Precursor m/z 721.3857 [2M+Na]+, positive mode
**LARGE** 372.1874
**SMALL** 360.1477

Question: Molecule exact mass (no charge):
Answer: 349.1977
Question: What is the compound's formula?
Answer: C16H26F3N3O2
Question: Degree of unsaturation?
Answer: 4
Question: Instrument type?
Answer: Bruker timsTOF Pro 2
Question: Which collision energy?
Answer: 60 eV
Question: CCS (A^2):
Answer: 256.2
